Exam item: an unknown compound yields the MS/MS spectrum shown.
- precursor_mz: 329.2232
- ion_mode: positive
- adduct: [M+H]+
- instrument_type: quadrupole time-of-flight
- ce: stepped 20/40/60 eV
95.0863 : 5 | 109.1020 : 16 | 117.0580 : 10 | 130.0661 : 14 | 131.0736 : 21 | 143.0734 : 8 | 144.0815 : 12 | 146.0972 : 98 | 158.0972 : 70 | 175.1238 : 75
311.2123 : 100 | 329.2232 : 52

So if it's [M+H]+, the molecule itself is 329.2232 - 1.0073 = 328.2159 Da.
Formula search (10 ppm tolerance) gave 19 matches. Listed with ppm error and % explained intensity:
C20H28N2O2 +2.6 ppm, 100%
C10H26F2N8O2 +3.8 ppm, 57%
C13H25FN8O +7.3 ppm, 78%
Most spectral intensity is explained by C20H28N2O2; it sits at +2.6 ppm with RDBE 8.
The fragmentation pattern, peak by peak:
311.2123 C20H27N2O+, loss of water (H2O)
175.1238 C11H15N2+, loss of C9H14O2
158.0972 C11H12N+, loss of C9H17NO2
146.0972 C10H12N+, loss of C10H17NO2
131.0736 C9H9N+, loss of C11H20NO2
130.0661 C9H8N+, loss of C11H21NO2
109.1020 C8H13+, loss of C12H16N2O2
Fragment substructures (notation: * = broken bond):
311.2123 *C1(Cc2ccccn2)CCN(C(=O)CC2CC3CCC2C3)CC1
175.1238 *N1CCC(*)(Cc2ccccn2)CC1
109.1020 *CC1CC2CCC1C2
Formula C20H28N2O2 - structure O=C(CC1CC2CCC1C2)N1CCC(O)(Cc2ccccn2)CC1.
